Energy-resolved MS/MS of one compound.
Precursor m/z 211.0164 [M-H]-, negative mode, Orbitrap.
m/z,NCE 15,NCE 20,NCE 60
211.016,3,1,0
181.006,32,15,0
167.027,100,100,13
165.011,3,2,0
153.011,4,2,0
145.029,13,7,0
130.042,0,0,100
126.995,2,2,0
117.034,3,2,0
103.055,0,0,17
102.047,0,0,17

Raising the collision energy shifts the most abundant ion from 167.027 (C9H8ClO-) to 130.042 (C9H6O-).
Top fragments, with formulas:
181.006 C9H6ClO2-; 167.027 C9H8ClO-; 145.029 C9H5O2-; 130.042 C9H6O-; 103.055 C8H7-; 102.047 C8H6-
Which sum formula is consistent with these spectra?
C10H9ClO3
Structure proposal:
O=C(O)C1CCOc2c(Cl)cccc21
